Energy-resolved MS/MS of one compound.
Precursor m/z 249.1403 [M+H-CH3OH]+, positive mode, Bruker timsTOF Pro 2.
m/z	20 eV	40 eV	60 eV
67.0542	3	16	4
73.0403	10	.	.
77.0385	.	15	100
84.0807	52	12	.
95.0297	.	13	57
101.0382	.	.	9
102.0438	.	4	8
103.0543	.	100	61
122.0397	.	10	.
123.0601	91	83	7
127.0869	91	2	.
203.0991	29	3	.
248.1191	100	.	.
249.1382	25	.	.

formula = C15H21FN2O2
smiles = c1cc(F)ccc1C(C)NC(=O)NCC1CC(OC)C1
